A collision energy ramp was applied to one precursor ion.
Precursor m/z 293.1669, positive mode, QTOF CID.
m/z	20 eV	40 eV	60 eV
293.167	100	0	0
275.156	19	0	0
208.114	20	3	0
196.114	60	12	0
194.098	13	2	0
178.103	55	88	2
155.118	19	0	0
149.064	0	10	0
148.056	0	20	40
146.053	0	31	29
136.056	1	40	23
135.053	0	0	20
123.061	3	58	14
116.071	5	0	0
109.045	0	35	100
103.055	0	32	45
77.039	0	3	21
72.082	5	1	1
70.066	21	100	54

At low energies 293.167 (C16H22FN2O2+) dominates the spectrum; 109.045 (C7H6F+) does so at high energies.
How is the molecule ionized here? [M+H]+. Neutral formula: C16H21FN2O2. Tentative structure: C1(C)CN(C(=O)CNC2CC2)CC(c2ccc(F)cc2)O1.
